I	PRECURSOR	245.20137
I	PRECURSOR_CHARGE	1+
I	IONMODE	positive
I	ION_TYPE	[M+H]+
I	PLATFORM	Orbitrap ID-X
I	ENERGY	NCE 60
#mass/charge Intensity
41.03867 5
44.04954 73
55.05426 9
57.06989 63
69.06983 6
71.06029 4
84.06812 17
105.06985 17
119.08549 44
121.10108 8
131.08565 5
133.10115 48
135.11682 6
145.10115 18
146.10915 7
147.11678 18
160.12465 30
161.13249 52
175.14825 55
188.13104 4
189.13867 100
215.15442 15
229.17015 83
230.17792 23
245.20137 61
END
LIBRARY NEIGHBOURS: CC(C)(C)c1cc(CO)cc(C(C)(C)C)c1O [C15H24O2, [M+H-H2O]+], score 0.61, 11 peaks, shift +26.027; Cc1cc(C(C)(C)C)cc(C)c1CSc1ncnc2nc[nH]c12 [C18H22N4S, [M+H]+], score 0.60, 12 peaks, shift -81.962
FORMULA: C16H24N2
FRAGMENTS: 229.17015 C15H21N2+; 189.13867 C12H17N2+; 175.14825 C13H19+; 57.06989 C4H9+; 44.04954 C2H6N+
CLASS: Benzene and substituted derivatives / Phenylpropanes
SMILES: Cc1cc(C(C)(C)C)cc(C)c1CC1=NCCN1
NAME: xylometazoline
